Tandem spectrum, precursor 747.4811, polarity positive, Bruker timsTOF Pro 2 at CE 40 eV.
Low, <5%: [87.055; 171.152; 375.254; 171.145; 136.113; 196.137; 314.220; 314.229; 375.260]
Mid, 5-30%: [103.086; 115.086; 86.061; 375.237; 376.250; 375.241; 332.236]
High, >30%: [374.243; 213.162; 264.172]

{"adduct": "[2M+H]+", "formula": "C21H31N3O3", "precursor_ion": "C42H63N6O6+", "groups": "amide, urea, benzene ring", "smiles": "CC(=O)N1CCN(C(=O)NCCCc2ccccc2)CCC12CCOCC2"}
